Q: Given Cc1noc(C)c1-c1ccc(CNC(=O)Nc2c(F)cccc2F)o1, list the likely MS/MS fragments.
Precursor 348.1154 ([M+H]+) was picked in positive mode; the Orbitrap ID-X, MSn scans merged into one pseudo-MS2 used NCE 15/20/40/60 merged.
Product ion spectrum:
(43.0178 11)
(65.0385 21)
(77.0385 14)
(79.0541 14)
(104.0494 18)
(133.0521 19)
(134.0599 56)
(160.0392 15)
(176.0706 100)
(193.0971 50)
(202.0498 25)
(219.0765 23)
